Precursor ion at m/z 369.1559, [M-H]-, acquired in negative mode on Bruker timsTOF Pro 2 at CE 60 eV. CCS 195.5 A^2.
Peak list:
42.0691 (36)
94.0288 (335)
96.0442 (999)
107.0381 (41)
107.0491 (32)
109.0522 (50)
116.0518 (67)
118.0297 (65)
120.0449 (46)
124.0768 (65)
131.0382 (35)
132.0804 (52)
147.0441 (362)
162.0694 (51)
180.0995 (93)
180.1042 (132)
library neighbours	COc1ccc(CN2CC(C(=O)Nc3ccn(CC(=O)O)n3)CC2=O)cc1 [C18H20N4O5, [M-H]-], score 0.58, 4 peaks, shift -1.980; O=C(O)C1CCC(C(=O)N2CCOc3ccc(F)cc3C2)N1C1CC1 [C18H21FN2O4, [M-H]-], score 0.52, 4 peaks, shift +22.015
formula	C19H22N4O4
rdbe	11
smiles	o1cccc1-c1cc(NC(=O)N(Cc2ccco2)CC2CCCO2)n(C)n1
